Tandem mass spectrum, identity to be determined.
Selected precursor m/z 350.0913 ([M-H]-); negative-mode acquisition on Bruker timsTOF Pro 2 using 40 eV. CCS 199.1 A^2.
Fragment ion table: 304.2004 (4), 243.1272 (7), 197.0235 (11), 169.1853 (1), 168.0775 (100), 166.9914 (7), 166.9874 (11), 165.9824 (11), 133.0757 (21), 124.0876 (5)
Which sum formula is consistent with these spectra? C16H18ClN3O4. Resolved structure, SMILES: COc1ccc(Cl)cc1CC(=O)N1CCC(c2n[nH]c(=O)o2)CC1.
